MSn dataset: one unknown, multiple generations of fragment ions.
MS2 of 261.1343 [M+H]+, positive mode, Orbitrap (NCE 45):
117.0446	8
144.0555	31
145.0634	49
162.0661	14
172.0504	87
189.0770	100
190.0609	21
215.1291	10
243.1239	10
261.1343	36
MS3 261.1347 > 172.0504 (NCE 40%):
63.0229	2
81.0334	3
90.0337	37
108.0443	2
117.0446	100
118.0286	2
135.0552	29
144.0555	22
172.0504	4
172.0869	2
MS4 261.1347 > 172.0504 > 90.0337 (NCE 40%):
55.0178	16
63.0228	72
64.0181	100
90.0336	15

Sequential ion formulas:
C13H17N4O2+ -(C4H11NO)-> C9H6N3O+
{"formula": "C13H16N4O2", "smiles": "CCC(CO)NC(=O)c1ccc2c(N)ncnc2c1"}
